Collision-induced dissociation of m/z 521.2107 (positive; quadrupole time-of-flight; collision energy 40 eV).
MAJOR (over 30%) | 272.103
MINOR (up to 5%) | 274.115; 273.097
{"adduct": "[2M+Na]+", "formula": "C12H15N3O3"}
